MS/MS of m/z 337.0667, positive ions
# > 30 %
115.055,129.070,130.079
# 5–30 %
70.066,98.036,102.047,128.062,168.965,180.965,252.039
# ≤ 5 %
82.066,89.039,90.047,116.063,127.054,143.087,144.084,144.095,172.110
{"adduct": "[M+H]+", "neutral_mass": "336.0586", "formula": "C14H17BrN4O", "rdbe": "8", "groups": "tertiary amine, benzene ring, piperidine, aryl bromide", "smiles": "O=c1nc(CN2CCC(c3ccccc3Br)CC2)[nH][nH]1", "instrument": "Bruker timsTOF Pro 2", "collision_energy": "60 eV", "ccs": "173.3"}
